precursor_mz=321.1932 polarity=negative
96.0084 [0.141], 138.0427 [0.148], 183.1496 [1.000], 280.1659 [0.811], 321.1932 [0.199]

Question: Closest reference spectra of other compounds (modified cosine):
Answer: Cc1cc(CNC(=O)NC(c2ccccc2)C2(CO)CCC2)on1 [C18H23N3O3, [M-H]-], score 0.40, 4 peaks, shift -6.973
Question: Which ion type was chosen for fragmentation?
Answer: [M-H]-
Question: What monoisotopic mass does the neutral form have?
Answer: 322.2005
Question: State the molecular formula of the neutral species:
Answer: C16H26N4O3
Question: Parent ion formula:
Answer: C16H25N4O3-
Question: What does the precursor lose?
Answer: C2H3N (acetonitrile) to 280.1659
Question: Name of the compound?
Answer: N-(3,5-dimethyl-1,2-oxazol-4-yl)-3-[(2-methylpropanamido)methyl]piperidine-1-carboxamide
Question: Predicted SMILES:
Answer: Cc1noc(C)c1NC(=O)N1CCCC(CNC(=O)C(C)C)C1
Question: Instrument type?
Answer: Orbitrap ID-X
Question: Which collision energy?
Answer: NCE 20%
